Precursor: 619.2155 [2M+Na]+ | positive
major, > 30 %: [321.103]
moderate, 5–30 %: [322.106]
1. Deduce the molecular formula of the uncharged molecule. C14H16F2N2O3
2. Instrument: Bruker timsTOF Pro 2
3. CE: stepped 20/40/60 eV
4. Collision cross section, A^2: 243.2
